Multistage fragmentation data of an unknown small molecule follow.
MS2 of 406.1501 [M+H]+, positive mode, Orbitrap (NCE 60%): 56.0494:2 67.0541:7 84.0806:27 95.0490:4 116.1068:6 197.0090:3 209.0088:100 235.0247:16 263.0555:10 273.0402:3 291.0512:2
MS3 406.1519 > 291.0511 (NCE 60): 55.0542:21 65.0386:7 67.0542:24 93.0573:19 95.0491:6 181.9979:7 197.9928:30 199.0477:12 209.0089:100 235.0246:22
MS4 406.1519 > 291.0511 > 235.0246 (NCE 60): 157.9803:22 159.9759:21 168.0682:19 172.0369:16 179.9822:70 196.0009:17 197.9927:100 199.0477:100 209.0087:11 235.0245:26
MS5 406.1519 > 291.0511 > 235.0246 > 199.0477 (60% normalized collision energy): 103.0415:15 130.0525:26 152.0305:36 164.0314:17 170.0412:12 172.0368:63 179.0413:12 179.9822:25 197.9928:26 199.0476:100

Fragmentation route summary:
C18H24ClF3N3O2+ -(C6H13NO)-> C12H11ClF3N2O+ -(C3H4O)-> C9H7ClF3N2+ -(ClH)-> C9H6F3N2+
- Anyone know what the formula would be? C18H23ClF3N3O2
- Canonical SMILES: COC1CCCN(C(=O)C2CCN(c3ncc(C(F)(F)F)cc3Cl)CC2)C1
